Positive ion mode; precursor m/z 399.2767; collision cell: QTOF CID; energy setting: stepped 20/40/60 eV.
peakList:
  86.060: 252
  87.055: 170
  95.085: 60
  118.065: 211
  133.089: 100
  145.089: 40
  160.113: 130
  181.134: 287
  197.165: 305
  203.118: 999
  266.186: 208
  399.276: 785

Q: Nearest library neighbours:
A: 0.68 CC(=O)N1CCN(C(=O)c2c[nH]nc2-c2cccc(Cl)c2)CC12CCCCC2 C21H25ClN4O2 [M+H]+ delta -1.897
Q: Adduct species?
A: [M+H]+
Q: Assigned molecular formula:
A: C23H34N4O2
Q: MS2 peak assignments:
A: 203.118 C12H15N2O+; 197.165 C11H21N2O+; 181.134 C10H17N2O+; 118.065 C8H8N+; 86.060 C4H8NO+
Q: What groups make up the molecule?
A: amide, aniline nitrogen, urea, benzene ring, piperazine
Q: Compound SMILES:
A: CC(=O)N1CCN(C(=O)NCCN2c3ccccc3CC2C)CC12CCCCC2
